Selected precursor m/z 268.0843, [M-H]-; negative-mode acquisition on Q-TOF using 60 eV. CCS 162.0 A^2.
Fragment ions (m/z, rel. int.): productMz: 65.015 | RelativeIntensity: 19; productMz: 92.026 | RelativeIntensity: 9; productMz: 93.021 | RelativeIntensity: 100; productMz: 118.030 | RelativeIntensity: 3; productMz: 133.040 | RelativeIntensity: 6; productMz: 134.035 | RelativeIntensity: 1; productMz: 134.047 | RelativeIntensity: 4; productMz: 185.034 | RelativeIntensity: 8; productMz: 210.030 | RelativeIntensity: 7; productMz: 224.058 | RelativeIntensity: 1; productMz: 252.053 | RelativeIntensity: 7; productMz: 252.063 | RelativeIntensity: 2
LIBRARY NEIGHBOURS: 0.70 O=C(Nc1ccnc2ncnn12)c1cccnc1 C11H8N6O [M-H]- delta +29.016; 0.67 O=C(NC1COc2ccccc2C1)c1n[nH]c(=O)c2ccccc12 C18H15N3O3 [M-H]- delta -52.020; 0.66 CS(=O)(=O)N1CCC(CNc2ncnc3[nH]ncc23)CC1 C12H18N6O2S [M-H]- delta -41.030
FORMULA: C13H11N5O2
FRAGMENTS: 252.053 C12H6N5O2-, 134.047 C5H4N5-, 118.030 C7H4NO-
SMILES: n12ncnc1nccc2NC(=O)c1ccc(OC)cc1
